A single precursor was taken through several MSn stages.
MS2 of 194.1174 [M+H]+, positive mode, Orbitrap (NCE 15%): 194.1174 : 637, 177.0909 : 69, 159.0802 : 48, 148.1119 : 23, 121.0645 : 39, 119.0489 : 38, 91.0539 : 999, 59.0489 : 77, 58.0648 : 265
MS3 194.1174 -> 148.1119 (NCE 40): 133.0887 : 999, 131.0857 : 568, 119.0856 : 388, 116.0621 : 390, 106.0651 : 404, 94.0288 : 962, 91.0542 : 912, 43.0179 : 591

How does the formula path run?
C11H16NO2+ -(CH2O2)-> C10H14N+
formula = C11H15NO2
smiles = CC(C)(C(=O)O)C(N)c1ccccc1
